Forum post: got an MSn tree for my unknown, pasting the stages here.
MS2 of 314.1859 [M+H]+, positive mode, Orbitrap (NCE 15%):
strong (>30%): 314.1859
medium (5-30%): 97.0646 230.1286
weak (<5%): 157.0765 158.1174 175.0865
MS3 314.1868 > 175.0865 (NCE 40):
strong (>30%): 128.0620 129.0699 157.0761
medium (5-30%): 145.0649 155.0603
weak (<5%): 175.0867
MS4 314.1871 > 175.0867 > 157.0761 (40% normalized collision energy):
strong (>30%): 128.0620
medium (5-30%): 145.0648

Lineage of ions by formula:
C18H24N3O2+ -(C8H13NO)-> C10H11N2O+ -(H2O)-> C10H9N2+
Q: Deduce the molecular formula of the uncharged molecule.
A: C18H23N3O2
Q: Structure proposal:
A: c1ccc(-c2cc(CN3CCOC4(CCCOC4)C3)[nH]n2)cc1
